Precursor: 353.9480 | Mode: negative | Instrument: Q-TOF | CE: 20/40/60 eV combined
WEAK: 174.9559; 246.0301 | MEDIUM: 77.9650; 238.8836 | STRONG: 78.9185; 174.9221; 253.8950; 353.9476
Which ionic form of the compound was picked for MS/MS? [M-H]-
Identify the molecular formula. C10H14BrNO4S2
Major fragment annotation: 253.8950 C5H5BrNO2S2-, 238.8836 C5H4BrO2S2-, 174.9221 C5H4BrS-, 78.9185 Br-, 77.9650 NO2S-
Can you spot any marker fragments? 78.9185 = bromide
Structure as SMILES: Cc1cc(Br)c(S(=O)(=O)NC(C(=O)O)C(C)C)s1
Which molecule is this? (2S)-2-(3-bromo-5-methylthiophene-2-sulfonamido)-3-methylbutanoic acid
